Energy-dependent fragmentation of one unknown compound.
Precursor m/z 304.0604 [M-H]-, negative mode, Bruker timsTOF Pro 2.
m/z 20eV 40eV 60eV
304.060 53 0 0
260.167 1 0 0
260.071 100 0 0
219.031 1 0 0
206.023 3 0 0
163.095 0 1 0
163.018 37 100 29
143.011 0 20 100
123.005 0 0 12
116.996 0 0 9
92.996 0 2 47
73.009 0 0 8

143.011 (C7H2F3-) becomes the base peak at high energy, while 260.071 (C12H10F4NO-) holds that role at low energy.
Q: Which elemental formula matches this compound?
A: C13H11F4NO3
Q: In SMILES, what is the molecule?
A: O=C(O)C1CCN(C(=O)c2cc(F)cc(C(F)(F)F)c2)C1
